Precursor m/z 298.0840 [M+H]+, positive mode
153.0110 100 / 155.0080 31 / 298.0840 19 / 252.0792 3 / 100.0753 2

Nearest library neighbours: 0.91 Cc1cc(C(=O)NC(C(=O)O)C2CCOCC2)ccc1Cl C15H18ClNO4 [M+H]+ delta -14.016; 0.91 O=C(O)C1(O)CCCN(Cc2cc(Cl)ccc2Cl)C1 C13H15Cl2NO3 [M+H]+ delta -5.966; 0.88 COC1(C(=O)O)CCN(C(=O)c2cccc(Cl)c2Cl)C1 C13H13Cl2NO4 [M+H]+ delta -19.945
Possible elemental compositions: C14H16ClNO4 (-0.2 ppm), C10H14F3N3O2S (+2.8 ppm), C15H11N3O4 (+6.0 ppm), C20H11NO2 (-7.6 ppm); 42 CHNOPSFCl formulas within 10 ppm
Identify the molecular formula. C14H16ClNO4
Major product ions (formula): 153.0110 C8H6ClO+
Annotated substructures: carboxylic acid; amide; methoxy; benzene ring; pyrrolidine; aryl chloride
Compound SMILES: Clc1c(C)cccc1C(=O)N1CCC(OC)(C(=O)O)C1
Which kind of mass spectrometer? Bruker timsTOF Pro 2
Which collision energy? 20 eV
Collision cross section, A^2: 163.3
